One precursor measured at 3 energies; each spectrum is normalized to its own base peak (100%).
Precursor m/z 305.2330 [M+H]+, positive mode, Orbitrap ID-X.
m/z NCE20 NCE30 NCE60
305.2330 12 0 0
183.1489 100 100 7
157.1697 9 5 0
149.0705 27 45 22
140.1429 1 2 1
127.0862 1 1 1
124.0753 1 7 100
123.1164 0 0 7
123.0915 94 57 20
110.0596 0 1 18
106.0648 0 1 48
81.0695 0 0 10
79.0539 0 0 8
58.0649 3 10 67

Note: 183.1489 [C10H19N2O+] is the top peak at low CE, replaced by 124.0753 [C7H10NO+] once the energy is high.
Exercise: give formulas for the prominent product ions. 183.1489 C10H19N2O+, 149.0705 C8H9N2O+, 124.0753 C7H10NO+, 123.0915 C7H11N2+, 110.0596 C6H8NO+, 106.0648 C7H8N+, 81.0695 C6H9+, 58.0649 C3H8N+
Which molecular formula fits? C17H28N4O
Structure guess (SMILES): Cc1cccnc1CNC(=O)NC1CC(C)(C)NC(C)(C)C1
